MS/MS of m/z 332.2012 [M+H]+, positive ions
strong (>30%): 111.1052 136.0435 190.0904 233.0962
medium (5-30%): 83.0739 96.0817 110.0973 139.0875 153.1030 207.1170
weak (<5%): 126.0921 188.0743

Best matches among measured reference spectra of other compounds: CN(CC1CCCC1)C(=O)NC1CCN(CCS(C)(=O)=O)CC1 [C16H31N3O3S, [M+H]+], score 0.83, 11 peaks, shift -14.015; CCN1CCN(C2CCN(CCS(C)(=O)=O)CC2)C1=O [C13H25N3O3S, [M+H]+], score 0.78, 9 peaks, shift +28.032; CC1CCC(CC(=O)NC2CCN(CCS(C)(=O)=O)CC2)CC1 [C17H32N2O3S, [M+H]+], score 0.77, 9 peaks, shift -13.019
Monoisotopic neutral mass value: 331.1930
Formulas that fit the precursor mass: C15H29N3O3S (+2.9 ppm), C16H22FN7 (+5.6 ppm), C20H29NOS (-9.2 ppm); 22 CHNOPSFCl formulas within 10 ppm
Which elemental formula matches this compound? C15H29N3O3S
Label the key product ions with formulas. 233.0962 C9H17N2O3S+, 190.0904 C8H16NO2S+, 136.0435 C4H10NO2S+
Present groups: sulfone; tertiary amine; urea; piperidine
Structure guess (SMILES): CS(=O)(=O)CCN1CCC(NC(=O)NC2CCCCC2)CC1
Which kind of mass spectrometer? Bruker timsTOF Pro 2
CE: 40 eV
CCS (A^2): 182.1
